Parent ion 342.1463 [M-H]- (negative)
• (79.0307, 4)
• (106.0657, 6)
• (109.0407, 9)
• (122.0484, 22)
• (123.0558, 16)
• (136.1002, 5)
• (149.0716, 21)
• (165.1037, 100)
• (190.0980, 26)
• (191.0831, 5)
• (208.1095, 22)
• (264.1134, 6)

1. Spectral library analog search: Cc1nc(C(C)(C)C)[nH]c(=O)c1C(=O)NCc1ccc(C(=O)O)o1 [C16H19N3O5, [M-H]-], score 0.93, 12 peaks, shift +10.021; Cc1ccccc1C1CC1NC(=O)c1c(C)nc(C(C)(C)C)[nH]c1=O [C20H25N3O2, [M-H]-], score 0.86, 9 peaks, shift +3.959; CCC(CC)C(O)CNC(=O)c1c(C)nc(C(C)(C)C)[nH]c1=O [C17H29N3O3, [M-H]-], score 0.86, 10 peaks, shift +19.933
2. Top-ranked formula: C18H21N3O4
3. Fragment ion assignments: 208.1095 C10H14N3O2-; 190.0980 C10H12N3O-; 165.1037 C9H13N2O-
4. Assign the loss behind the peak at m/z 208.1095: C8H6O2
5. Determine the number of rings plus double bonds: 10
6. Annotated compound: 4-{[(2-tert-butyl-4-methyl-6-oxo-1,6-dihydropyrimidin-5-yl)formamido]methyl}benzoic acid
7. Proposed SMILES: c1(CNC(=O)c2c(C)nc(C(C)(C)C)[nH]c2=O)ccc(C(=O)O)cc1
8. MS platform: Bruker timsTOF Pro 2
9. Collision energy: 60 eV
10. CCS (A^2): 192.9
